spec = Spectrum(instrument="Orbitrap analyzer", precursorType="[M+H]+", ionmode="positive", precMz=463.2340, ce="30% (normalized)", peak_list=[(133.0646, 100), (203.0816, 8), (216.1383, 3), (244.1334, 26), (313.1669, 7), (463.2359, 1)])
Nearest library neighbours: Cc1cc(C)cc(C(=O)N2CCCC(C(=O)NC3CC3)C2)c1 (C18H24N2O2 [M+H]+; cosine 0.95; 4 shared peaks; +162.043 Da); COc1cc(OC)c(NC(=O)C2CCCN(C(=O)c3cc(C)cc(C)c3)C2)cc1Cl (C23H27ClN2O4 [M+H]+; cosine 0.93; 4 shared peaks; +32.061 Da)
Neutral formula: C26H30N4O4
Give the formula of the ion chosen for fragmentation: C26H31N4O4+
Assigned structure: Cc1cc(C)cc(C(=O)N2CCCC(C(=O)NCc3cccc(C4(C)NC(=O)NC4=O)c3)C2)c1
